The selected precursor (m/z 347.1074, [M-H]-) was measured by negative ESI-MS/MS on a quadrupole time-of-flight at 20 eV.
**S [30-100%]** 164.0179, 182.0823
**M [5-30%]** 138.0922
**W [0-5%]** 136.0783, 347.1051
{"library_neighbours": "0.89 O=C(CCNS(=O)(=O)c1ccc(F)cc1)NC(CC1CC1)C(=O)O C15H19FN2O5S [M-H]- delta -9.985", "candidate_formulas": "C17H20N2O4S (+0.9 ppm), C8H19F3N8S2 (+5.9 ppm), C23H15F3 (+6.0 ppm), C19H18F2O4 (-7.6 ppm), C17H21ClN4S (-8.2 ppm); 90 CHNOPSFCl formulas within 10 ppm", "formula": "C17H20N2O4S", "fragments": "182.0823 C9H12NO3-; 164.0179 C8H6NOS-; 138.0922 C8H12NO-", "groups": "carboxylic acid, amide, lactam, thioether, benzene ring, piperidine", "smiles": "O=C(O)C1CCCCN1C(=O)CCN1C(=O)CSc2ccccc21"}
